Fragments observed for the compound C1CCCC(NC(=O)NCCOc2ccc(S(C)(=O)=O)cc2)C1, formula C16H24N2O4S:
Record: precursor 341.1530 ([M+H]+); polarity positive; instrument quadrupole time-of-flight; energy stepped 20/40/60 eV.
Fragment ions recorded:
strong: 216.069 [C9H14NO3S+]
medium: 341.154 [C16H25N2O4S+] 259.075 [C10H15N2O4S+] 242.049 [C10H12NO4S+] 100.113 [C6H14N+]
weak: 169.134 [C9H17N2O+] 120.058 [C8H8O+] 94.042 [C6H6O+] 87.056 [C3H7N2O+] 83.087 [C6H11+]
CCS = 189.9
